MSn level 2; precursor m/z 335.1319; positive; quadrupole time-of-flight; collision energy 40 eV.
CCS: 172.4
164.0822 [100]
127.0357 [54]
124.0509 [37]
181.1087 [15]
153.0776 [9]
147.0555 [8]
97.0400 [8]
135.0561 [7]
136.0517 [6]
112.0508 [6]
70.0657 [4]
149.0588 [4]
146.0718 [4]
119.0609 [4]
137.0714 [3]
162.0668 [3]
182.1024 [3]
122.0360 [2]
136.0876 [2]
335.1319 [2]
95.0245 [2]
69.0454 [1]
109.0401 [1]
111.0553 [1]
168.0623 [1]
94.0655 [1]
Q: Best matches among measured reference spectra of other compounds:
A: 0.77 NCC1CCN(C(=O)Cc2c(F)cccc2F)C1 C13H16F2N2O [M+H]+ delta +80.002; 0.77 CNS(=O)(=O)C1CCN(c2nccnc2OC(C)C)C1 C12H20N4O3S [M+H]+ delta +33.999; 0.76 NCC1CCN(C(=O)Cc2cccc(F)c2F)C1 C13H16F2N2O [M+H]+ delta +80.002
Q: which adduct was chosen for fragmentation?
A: [M+H]+
Q: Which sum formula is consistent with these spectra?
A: C16H16F2N4O2
Q: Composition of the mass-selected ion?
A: C16H17F2N4O2+
Q: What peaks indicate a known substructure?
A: 70.0657 = pyrrolinium (proline/pyrrolidine immonium)
Q: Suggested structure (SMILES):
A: O=C(Cc1cccc(F)c1F)NC1CCN(c2ncc[nH]c2=O)C1
